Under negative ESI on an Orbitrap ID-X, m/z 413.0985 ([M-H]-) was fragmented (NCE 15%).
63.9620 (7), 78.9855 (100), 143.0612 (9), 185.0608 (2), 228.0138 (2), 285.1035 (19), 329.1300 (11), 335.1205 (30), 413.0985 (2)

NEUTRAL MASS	414.1050
FORMULA	C21H19FN2O4S
FRAGMENTS	335.1205 C20H16FN2O2-, 285.1035 C19H13N2O-, 78.9855 CH3O2S-, 63.9620 O2S-
SMILES	CS(=O)(=O)N(CC(=O)Nc1ccc(Oc2ccccc2)cc1)c1ccccc1F
